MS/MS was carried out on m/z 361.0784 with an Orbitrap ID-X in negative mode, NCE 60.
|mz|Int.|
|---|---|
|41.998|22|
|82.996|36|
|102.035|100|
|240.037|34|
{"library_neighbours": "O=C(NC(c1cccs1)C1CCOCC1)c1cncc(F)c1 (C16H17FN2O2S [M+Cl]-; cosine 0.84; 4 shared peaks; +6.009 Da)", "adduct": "[M+Cl]-", "formula": "C18H18N2O2S", "fragments": "240.037 C13H8N2OS-, 102.035 C7H4N-, 82.996 C4H3S-", "groups": "amide, nitrile, benzene ring, thiophene", "smiles": "N#Cc1cccc(C(=O)NC(c2cccs2)C2CCOCC2)c1", "name": "3-cyano-N-[(oxan-4-yl)(thiophen-2-yl)methyl]benzamide"}
